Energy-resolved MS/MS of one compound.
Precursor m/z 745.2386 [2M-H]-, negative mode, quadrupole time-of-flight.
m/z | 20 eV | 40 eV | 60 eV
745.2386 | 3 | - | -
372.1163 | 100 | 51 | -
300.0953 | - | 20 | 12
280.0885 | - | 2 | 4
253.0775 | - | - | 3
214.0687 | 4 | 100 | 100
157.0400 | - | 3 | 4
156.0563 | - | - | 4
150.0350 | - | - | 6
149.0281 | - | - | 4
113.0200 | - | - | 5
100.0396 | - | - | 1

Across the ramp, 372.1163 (C19H16F2N3O3-) is the base peak at the low end and 214.0687 (C10H10F2NO2-) at the high end.
Top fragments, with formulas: 372.1163 C19H16F2N3O3-; 300.0953 C16H12F2N3O-; 214.0687 C10H10F2NO2-. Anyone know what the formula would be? C19H17F2N3O3. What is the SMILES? O=C(O)CCN(Cc1cccc(F)c1F)C(=O)Cc1c[nH]c2ncccc12. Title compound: 3-{N-[(2,3-difluorophenyl)methyl]-2-{1H-pyrrolo[2,3-b]pyridin-3-yl}acetamido}propanoic acid.
